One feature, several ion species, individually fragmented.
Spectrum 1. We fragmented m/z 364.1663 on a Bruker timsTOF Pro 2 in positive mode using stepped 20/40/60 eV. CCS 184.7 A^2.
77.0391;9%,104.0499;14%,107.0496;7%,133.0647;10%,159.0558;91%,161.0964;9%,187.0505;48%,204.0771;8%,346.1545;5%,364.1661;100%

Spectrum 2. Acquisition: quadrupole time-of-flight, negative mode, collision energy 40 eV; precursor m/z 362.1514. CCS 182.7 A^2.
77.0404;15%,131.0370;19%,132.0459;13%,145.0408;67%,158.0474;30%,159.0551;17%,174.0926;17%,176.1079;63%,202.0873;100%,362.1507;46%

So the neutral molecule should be 363.1590 from 364.1663 as [M+H]+, 363.1587 from 362.1514 as [M-H]-.
Anyone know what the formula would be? C21H21N3O3
Which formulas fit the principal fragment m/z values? from the [M-H]- precursor, 202.0873 C12H12NO2-, 176.1079 C11H14NO-, 158.0474 C9H6N2O-, 145.0408 C8H5N2O-, 131.0370 C8H5NO-
Name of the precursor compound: 3-[2-(3-hydroxyphenyl)piperidine-1-carbonyl]-1-methyl-1,4-dihydrocinnolin-4-one
In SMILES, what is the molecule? Cn1nc(C(=O)N2CCCCC2c2cccc(O)c2)c(=O)c2ccccc21
